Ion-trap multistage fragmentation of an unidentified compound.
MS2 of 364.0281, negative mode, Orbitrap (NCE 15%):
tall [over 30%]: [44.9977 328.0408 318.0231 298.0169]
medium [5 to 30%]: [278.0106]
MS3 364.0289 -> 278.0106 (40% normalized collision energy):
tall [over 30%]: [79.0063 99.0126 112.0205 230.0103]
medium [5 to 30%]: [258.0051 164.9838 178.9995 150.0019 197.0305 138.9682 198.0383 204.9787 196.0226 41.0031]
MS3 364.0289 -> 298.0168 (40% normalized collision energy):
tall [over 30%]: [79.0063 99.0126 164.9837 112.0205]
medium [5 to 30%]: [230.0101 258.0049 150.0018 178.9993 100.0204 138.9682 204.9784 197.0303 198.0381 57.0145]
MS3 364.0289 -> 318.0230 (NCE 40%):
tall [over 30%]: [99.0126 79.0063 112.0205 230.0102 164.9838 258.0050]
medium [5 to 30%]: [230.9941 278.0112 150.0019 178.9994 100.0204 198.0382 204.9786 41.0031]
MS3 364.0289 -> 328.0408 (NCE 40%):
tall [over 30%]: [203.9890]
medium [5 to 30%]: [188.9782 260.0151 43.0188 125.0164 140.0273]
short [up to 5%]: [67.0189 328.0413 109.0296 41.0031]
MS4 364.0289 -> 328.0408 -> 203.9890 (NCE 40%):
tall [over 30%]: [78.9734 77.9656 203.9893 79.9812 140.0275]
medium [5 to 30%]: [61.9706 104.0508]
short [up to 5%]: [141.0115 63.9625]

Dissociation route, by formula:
C14H13F3NO3S2- -(CH3FO2)-> C13H10F2NOS2-
C14H13F3NO3S2- -(CH2O2)-> C13H11F3NOS2-
Precursor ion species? [M+HCOO]-
What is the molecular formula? C13H12F3NOS2
In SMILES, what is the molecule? O=C(CCC(F)(F)F)NCc1cc(-c2ccsc2)cs1
